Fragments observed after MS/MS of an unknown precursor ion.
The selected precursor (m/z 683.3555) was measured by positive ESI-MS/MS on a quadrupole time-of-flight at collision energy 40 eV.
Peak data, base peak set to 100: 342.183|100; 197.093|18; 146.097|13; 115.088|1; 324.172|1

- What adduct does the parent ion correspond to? [2M+H]+
- Formula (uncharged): C19H23N3O3
- SMILES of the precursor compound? O=C(NC1CCCNC1=O)C1CC(=O)N(c2ccc3c(c2)CCC3)C1
